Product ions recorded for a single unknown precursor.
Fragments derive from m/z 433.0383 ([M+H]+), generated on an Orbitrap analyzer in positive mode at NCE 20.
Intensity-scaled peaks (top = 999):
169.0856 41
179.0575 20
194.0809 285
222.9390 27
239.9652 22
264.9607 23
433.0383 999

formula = C19H17BrN2O5
name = 5-bromo-N'-[(E)-(2,4,6-trimethoxyphenyl)methylidene]-1-benzofuran-2-carbohydrazide
smiles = O(C)c1cc(OC)cc(OC)c1C=NNC(=O)c1cc2cc(Br)ccc2o1
